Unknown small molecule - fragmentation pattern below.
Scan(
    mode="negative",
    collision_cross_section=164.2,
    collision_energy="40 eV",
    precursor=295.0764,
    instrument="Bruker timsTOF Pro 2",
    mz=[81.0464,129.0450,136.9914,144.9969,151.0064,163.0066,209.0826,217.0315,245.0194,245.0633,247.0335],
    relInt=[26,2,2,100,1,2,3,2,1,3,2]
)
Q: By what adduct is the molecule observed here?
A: [M-H]-
Q: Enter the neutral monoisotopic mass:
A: 296.0840
Q: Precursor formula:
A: C13H13ClFN4O-
Q: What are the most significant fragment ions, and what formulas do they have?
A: 209.0826 C12H9N4-, 144.9969 C5H3ClFN2-, 81.0464 C4H5N2-
Q: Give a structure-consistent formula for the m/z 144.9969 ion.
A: C5H3ClFN2-
Q: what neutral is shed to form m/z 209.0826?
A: CH4ClFO
Q: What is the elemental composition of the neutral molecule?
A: C13H14ClFN4O
Q: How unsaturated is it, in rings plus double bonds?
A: 8
Q: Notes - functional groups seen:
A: pyridine, pyrazole, aryl fluoride, aryl chloride
Q: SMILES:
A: c1cnn(C)c1C1OCCC1Nc1ncc(Cl)cc1F
